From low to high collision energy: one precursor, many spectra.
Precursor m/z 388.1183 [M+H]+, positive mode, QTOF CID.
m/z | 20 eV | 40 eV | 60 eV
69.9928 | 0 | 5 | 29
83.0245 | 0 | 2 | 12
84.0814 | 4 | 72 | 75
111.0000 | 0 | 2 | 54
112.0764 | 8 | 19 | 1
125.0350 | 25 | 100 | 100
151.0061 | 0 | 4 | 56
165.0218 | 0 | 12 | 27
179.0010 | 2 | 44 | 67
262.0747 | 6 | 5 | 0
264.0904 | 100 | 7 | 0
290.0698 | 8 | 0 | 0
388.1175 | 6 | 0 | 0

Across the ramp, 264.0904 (C13H15ClN3O+) is the base peak at the low end and 125.0350 (C5H5N2O2+) at the high end.
fragments	264.0904 C13H15ClN3O+, 179.0010 C8H4ClN2O+, 165.0218 C8H6ClN2+, 151.0061 C7H4ClN2+, 125.0350 C5H5N2O2+, 112.0764 C6H10NO+, 111.0000 C6H4Cl+, 84.0814 C5H10N+
formula	C18H18ClN5O3
name	3-[3-(4-chlorophenyl)-1,2,4-oxadiazol-5-yl]-N-(5-methyl-1,2-oxazol-3-yl)piperidine-1-carboxamide
smiles	Cc1cc(NC(=O)N2CCCC(c3nc(-c4ccc(Cl)cc4)no3)C2)no1
